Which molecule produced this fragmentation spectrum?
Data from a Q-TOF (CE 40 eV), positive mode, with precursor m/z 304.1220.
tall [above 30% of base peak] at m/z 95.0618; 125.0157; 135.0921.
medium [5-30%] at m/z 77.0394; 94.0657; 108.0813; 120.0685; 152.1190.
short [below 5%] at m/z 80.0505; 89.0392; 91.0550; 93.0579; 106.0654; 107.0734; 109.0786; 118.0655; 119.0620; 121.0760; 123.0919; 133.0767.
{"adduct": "[M+H]+", "formula": "C16H18ClN3O", "groups": "amide; benzene ring; pyrazole; aryl chloride", "smiles": "Cn1cc(CC2CN(C(=O)Cc3ccc(Cl)cc3)C2)cn1", "name": "2-(4-chlorophenyl)-1-{3-[(1-methyl-1H-pyrazol-4-yl)methyl]azetidin-1-yl}ethan-1-one"}
